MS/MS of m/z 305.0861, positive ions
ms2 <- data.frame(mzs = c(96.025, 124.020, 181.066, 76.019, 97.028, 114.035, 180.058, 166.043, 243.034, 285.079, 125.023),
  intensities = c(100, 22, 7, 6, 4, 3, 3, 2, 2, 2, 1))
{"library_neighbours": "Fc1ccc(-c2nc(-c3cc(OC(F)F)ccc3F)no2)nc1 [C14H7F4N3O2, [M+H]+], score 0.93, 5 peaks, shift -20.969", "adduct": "[M+H]+", "neutral_mass": "304.0779", "formula": "C16H14ClFN2O", "precursor_ion": "C16H15ClFN2O+", "fragments": "124.020 C6H3FNO+, 96.025 C5H3FN+", "groups": "amide; benzene ring; pyridine; aryl fluoride; aryl chloride", "smiles": "O=C(c1ncccc1F)N1CCCCc2cc(Cl)ccc21", "name": "7-chloro-1-(3-fluoropyridine-2-carbonyl)-2,3,4,5-tetrahydro-1H-1-benzazepine", "instrument": "Bruker timsTOF Pro 2", "collision_energy": "40 eV", "ccs": "165.2"}
